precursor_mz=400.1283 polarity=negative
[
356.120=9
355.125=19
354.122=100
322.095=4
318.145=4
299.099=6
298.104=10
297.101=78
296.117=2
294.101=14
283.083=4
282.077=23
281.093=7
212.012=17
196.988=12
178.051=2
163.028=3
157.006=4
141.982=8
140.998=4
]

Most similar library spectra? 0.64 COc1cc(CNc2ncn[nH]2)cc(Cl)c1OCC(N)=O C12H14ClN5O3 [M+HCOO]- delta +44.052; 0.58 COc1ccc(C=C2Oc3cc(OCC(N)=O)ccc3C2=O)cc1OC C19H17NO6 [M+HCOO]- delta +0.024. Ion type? [M+HCOO]-. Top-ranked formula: C16H22ClN3O4. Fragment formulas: 354.122 C16H21ClN3O4-, 322.095 C15H17ClN3O3-, 318.145 C16H20N3O4-, 297.101 C14H18ClN2O3-, 294.101 C14H17ClN3O2-, 212.012 C9H7ClNO3-, 157.006 C7H6ClO2-. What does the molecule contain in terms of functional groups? amide; methoxy; primary amine; benzene ring; piperidine; aryl chloride. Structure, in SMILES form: COc1cc(C(=O)N2CCCCC2CN)cc(Cl)c1OCC(N)=O. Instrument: Bruker timsTOF Pro 2. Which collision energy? 20/40/60 eV combined. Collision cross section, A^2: 196.5.
